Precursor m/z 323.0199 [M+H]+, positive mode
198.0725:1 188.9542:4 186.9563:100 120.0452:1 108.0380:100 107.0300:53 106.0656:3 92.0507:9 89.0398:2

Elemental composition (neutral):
C14H12BrFN2O
Fragment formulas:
186.9563 C7H5BrF+, 108.0380 C7H5F+, 107.0300 C7H4F+, 106.0656 C7H8N+
Q: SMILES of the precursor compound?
NC(=O)c1cccc(NCc2c(F)cccc2Br)c1
Instrument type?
Bruker timsTOF Pro 2
Collision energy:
60 eV
Collision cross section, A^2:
161.9
